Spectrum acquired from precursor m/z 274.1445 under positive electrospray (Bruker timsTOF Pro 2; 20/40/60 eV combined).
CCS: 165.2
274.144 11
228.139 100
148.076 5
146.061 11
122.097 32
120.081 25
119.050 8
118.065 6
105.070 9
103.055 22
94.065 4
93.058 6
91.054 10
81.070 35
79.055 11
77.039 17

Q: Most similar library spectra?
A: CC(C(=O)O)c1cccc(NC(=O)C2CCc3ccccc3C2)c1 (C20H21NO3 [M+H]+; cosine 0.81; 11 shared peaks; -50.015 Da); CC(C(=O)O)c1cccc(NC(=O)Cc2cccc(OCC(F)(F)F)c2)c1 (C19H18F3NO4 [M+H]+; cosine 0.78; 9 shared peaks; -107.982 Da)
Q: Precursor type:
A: [M+H]+
Q: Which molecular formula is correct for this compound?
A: C16H19NO3
Q: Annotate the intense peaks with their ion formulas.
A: 228.139 C15H18NO+; 122.097 C8H12N+; 81.070 C6H9+
Q: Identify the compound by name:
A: 2-{3-[2-(cyclopent-2-en-1-yl)acetamido]phenyl}propanoic acid
Q: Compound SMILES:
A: CC(C(=O)O)c1cccc(NC(=O)CC2C=CCC2)c1
